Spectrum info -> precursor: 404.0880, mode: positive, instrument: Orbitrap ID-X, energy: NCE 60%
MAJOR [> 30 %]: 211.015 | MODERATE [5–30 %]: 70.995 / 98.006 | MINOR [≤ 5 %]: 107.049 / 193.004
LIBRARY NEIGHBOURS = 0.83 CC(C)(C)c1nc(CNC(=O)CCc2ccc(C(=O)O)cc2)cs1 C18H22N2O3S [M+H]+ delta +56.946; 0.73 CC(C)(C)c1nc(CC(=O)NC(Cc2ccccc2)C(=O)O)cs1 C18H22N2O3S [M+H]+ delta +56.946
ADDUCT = [M+H]+
CANDIDATE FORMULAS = C16H16F3N3O4S (-1.6 ppm), C10H15F6N3O7 (-1.7 ppm), C13H16F2N7O2PS (+3.8 ppm); 98 CHNOPSFCl formulas within 5 ppm
FORMULA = C16H16F3N3O4S
GROUPS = ester; amide; methoxy; benzene ring; thiazole; trifluoromethyl
SMILES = COC(=O)C(NC(=O)COc1ccccc1)(Nc1nc(C)cs1)C(F)(F)F
